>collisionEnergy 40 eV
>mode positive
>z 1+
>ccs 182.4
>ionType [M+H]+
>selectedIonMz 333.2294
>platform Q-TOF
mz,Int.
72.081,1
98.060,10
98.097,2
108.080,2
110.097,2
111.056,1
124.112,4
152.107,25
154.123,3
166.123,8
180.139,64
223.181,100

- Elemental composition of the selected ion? C18H29N4O2+
- Note: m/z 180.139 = C11H18NO+
- Neutral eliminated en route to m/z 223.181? C5H6N2O
- what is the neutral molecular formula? C18H28N4O2
- Compute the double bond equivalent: 7
- Present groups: amide, phenol, tertiary amine, piperidine, pyrrolidine, pyrimidine
- What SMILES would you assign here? Cc1cc(O)nc(C(C)N2CCC(CC(=O)N3CCCC3)CC2)n1
- Chemical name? 2-{1-[1-(4-hydroxy-6-methylpyrimidin-2-yl)ethyl]piperidin-4-yl}-1-(pyrrolidin-1-yl)ethan-1-one
